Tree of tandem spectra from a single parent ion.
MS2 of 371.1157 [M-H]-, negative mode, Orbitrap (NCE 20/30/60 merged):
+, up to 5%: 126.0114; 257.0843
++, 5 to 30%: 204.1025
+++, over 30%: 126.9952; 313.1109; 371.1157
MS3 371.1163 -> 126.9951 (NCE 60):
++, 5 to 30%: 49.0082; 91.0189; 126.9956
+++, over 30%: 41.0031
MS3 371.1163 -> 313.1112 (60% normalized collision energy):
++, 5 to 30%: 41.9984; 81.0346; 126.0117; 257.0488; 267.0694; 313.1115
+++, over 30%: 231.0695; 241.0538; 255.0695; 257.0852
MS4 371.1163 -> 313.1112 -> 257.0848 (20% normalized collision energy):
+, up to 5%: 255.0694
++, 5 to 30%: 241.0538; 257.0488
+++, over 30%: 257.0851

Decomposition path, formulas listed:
C20H20ClN2O3- -(C14H16N2O2)-> C6H4ClO-
C20H20ClN2O3- -(C2H2O2)-> C18H18ClN2O- -(C3H4O)-> C15H14ClN2-
Question: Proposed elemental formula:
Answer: C20H21ClN2O3
Question: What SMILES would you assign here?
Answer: Cc1ccc(NC(=O)COc2ccc(Cl)cc2)cc1N1CCCCC1=O
